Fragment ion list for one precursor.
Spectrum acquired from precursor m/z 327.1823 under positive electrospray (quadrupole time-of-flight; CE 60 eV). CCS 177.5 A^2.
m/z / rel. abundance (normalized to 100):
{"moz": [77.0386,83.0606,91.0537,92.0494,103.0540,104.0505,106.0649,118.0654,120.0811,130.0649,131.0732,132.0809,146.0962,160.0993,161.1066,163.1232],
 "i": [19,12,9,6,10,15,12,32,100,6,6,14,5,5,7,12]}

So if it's [M+H]+, the molecule itself is 327.1823 - 1.0073 = 326.1750 Da.
33 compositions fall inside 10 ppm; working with C18H22N4O2 (+2.3 ppm; RDBE 10).
Proposed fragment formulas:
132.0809 C9H10N+, loss of C9H13N3O2
120.0811 C8H10N+, loss of C10H13N3O2
118.0654 C8H8N+, loss of C10H15N3O2
104.0505 C7H6N+, loss of C11H17N3O2
77.0386 C6H5+, loss of C12H18N4O2; phenyl
Structural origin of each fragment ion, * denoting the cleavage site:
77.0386 *c1ccccc1
We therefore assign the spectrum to c1ccccc1N1CCN(C(=O)CCc2nc(C3CC3)no2)CC1, a compound of formula C18H22N4O2.
